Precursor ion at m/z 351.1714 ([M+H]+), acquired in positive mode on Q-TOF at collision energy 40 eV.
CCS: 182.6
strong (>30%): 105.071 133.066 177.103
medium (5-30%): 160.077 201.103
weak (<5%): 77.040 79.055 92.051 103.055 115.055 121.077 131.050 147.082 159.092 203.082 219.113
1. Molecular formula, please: C21H22N2O3
2. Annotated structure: O=C(CC1CCOc2ccccc21)Nc1cccc(N2CCCC2=O)c1
3. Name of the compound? 2-(3,4-dihydro-2H-1-benzopyran-4-yl)-N-[3-(2-oxopyrrolidin-1-yl)phenyl]acetamide
